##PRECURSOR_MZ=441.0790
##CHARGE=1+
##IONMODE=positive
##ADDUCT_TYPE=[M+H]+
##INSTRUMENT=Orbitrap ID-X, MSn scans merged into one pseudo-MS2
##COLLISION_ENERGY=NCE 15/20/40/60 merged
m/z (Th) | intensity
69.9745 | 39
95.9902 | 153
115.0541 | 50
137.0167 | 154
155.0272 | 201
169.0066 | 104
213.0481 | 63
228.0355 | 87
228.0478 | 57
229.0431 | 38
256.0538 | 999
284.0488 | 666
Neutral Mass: 440.0710
Precursor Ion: C21H18ClN4O3S+
Fragments: 284.0488 C14H10N3O2S+; 256.0538 C13H10N3OS+
Formula: C21H17ClN4O3S
Rdbe: 15
Groups: amide, methoxy, benzene ring, thiazole, aryl chloride
Smiles: COc1ccc(Cl)cc1NC(=O)Cn1nc(-c2ccccc2)c2sc(C)nc2c1=O
